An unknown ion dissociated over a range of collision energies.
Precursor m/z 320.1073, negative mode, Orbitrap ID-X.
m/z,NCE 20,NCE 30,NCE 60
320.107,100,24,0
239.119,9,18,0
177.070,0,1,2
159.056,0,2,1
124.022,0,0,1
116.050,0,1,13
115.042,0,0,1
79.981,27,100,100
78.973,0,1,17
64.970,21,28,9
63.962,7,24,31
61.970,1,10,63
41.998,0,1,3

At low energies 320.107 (C15H18N3O3S-) dominates the spectrum; 79.981 (H2NO2S-) does so at high energies.
How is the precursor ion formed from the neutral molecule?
[M-H]-
Label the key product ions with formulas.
239.119 C15H15N2O-, 116.050 C8H6N-, 79.981 H2NO2S-, 78.973 HNO2S-, 64.970 HO2S-, 63.962 O2S-, 61.970 NOS-
Composition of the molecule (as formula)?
C15H19N3O3S
Assigned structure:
NS(=O)(=O)CC1CCCN(C(=O)c2cc3ccccc3[nH]2)C1
